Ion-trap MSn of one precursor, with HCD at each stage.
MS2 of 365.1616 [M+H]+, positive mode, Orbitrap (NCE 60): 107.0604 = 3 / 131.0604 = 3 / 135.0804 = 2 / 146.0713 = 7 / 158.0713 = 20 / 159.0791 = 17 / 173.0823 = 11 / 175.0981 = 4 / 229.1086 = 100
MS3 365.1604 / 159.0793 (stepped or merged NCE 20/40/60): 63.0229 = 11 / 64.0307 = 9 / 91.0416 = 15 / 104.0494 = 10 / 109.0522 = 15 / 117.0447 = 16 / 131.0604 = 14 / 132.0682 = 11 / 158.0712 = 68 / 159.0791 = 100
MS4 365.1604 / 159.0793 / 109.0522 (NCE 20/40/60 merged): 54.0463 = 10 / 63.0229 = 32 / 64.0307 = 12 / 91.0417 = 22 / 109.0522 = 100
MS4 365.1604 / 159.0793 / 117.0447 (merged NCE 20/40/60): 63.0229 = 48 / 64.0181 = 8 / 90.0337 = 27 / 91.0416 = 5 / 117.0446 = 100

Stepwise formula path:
C20H21N4O3+, minus C11H12NO3 gives C9H9N3+, minus C2H4N gives C7H5N2+
{"formula": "C20H20N4O3", "smiles": "COc1ccc2c(c1)CC(C(=O)NCc1ccnc(-n3ccnc3)c1)CO2"}
